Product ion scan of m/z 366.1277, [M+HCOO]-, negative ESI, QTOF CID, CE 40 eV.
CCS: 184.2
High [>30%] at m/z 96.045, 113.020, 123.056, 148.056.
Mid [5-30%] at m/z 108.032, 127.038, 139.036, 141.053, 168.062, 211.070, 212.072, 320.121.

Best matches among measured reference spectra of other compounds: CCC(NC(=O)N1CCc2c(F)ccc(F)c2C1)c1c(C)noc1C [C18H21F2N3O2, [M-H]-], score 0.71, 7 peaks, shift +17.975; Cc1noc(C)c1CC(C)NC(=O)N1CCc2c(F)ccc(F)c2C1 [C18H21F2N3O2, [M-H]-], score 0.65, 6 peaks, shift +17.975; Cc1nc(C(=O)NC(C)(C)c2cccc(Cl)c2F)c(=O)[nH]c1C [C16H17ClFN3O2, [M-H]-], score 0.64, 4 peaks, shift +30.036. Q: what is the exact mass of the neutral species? 321.1289. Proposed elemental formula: C16H17F2N3O2. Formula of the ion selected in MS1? C17H18F2N3O4-. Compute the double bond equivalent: 9. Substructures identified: urea; benzene ring; aryl fluoride. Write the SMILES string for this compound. Cc1noc(C)c1CNC(=O)N1CCc2c(F)ccc(F)c2C1.
